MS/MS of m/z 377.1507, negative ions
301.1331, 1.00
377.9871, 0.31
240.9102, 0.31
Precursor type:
[M-H]-
Identify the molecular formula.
C22H22N2O4
RDBE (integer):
13
In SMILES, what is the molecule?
COC(c1ccccc1)(c1ccccc1)C(Oc1nc(C)cc(C)n1)C(=O)O
Structure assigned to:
Ambrisentan
Instrument:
Orbitrap ID-X
Energy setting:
15% (normalized)
